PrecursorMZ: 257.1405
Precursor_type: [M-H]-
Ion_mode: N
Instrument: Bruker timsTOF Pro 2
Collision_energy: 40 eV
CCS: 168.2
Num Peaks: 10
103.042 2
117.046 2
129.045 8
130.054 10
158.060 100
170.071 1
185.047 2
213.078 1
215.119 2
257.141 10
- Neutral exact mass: 258.1481
- Precursor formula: C14H17N4O-
- Suggest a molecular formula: C14H18N4O
- Anyone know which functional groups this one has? amide, benzene ring
- Assigned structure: CCC(CC)C(=O)Nc1ccc(-c2nnc[nH]2)cc1
